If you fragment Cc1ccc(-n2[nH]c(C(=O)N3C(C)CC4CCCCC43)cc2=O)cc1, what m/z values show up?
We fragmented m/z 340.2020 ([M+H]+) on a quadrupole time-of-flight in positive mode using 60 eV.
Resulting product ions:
77.038 173 C6H5+
79.054 301 C6H7+
81.070 139 C6H9+
91.055 146 C7H7+
103.055 120 C8H7+
106.066 149 C7H8N+
118.066 152 C8H8N+
130.062 269
145.077 91 C9H9N2+
146.061 351
158.048 123 C9H6N2O+
201.067 999 C11H9N2O2+
Ion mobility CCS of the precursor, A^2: 186.8
